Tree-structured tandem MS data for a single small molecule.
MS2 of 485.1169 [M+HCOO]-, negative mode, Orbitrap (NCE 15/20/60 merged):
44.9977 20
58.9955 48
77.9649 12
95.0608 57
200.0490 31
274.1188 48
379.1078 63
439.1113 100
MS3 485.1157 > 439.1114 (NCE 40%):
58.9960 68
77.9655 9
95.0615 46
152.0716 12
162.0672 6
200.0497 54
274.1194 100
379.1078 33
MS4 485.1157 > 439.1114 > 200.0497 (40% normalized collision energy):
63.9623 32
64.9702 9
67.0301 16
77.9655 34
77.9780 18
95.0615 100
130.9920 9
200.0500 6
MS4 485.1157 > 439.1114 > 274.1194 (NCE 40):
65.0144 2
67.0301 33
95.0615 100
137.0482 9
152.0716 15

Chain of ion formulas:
C19H25N4O7S2- -(CH2O2)-> C18H23N4O5S2- -(C11H13NO3S)-> C7H10N3O2S-
C19H25N4O7S2- -(CH2O2)-> C18H23N4O5S2- -(C4H7NO2S2)-> C14H16N3O3-
FORMULA: C18H24N4O5S2
SMILES: CCn1cc(C(=O)Nc2cc(OC)cc(OC)c2)c(S(=O)(=O)N2CCSCC2)n1
NAME: N-(3,5-DIMETHOXYPHENYL)-1-ETHYL-3-(THIOMORPHOLINE-4-SULFONYL)-1H-PYRAZOLE-4-CARBOXAMIDE
